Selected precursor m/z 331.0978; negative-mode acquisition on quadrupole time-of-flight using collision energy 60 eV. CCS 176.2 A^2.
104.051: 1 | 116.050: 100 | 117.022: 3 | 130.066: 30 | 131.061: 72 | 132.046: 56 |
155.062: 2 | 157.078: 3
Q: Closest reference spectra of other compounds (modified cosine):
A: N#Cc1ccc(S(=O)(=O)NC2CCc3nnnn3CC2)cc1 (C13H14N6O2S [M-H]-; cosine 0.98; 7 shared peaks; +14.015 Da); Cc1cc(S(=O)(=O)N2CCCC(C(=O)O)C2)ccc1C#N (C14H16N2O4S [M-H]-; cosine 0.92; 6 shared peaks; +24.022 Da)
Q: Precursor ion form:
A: [M-H]-
Q: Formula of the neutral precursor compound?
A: C14H16N6O2S
Q: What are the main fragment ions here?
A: 116.050 C8H6N-
Q: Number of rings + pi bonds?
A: 10
Q: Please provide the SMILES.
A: Cc1cc(S(=O)(=O)NC2CCc3nnnn3CC2)ccc1C#N
